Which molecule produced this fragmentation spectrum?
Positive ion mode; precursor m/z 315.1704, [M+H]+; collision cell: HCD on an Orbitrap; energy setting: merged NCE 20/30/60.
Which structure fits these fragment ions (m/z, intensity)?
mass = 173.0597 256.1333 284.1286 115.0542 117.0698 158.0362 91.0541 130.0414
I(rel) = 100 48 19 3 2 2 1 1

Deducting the [M+H]+ adduct from the precursor gives 315.1704 - 1.0073 = 314.1631 Da.
Neutral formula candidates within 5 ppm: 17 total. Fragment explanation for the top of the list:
C9H24FN6O3P -0.1 ppm, 95%
C18H22N2O3 +0.3 ppm, 100%
C10H24ClFN6O2 -0.7 ppm, 95%
Note: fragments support C18H22N2O3 best. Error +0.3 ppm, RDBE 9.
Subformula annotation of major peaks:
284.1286 C17H18NO3+, loss of methylamine (CH5N)
256.1333 C16H18NO2+, loss of C2H5NO
173.0597 C11H9O2+, loss of C7H14N2O
115.0542 C9H7+, loss of C9H16N2O3
Each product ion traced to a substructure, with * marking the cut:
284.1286 *C(=O)C1CCCCN1C(=O)c1coc2ccc(CC)cc12
256.1333 *C1CCCCN1C(=O)c1coc2ccc(CC)cc12
173.0597 *C(=O)c1coc2ccc(CC)cc12
Everything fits C1CCC(C(=O)NC)N(C(=O)c2coc3ccc(CC)cc23)C1, a C18H22N2O3 molecule.
